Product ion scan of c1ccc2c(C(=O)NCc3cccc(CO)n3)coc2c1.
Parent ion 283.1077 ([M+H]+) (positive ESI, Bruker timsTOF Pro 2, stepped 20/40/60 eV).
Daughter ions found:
# mz,I(rel)
89.039,232
117.034,45
122.061,65
145.029,999
247.087,28
265.098,162
283.108,448
